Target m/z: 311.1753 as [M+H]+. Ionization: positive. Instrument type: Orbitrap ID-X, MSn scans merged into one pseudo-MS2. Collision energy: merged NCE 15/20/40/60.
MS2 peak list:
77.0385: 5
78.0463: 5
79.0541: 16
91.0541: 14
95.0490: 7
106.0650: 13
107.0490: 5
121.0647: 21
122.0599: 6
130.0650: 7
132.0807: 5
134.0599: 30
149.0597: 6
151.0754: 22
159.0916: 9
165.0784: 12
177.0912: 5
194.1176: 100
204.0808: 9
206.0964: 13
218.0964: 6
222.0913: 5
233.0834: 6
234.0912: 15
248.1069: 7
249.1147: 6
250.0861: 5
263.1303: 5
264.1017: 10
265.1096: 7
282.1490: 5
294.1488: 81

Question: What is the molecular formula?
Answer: C19H22N2O2
Question: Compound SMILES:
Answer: CCOc1ccc(C(CN)c2c[nH]c3ccccc23)cc1OC
